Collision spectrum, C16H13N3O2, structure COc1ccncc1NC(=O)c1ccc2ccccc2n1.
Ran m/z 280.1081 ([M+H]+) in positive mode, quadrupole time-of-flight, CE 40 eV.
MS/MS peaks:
103.054 <2>
123.055 <4> <C6H7N2O+>
128.050 <6> <C9H6N+>
130.066 <95> <C9H8N+>
136.027 <14> <C6H4N2O2+>
151.051 <100> <C7H7N2O2+>
236.082 <4> <C14H10N3O+>
